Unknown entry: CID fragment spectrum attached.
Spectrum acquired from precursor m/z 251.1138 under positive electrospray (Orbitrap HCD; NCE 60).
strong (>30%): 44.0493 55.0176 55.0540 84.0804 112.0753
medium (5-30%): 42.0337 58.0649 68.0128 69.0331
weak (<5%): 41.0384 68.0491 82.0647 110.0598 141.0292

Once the [M+H]+ adduct is accounted for, M = 251.1138 - 1.0073 = 250.1065 Da.
Accurate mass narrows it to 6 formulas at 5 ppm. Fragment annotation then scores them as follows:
C11H14N4O3 -0.3 ppm, 100%
C6H15ClN8O +3.2 ppm, 100%
C8H15FN4O4 -4.8 ppm, 99%
Parsimony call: C11H14N4O3 (-0.3 ppm, RDBE 7) beats C6H15ClN8O, which covers the fragments equally but needs more heteroatom kinds.
Explained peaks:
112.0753 C6H10NO+, loss of C5H5N3O2
84.0804 C5H10N+, loss of C6H5N3O3
69.0331 C4H5O+, loss of C7H10N4O2
68.0128 C3H2NO+, loss of C8H13N3O2
58.0649 C3H8N+, loss of C8H7N3O3
55.0540 C4H7+, loss of C7H8N4O3
55.0176 C3H3O+, loss of C8H12N4O2
44.0493 C2H6N+, loss of C9H9N3O3
42.0337 C2H4N+, loss of C9H11N3O3
Confirmed: CN1CCC(CNC(=O)c2cc(=O)[nH]cn2)C1=O (C11H14N4O3).
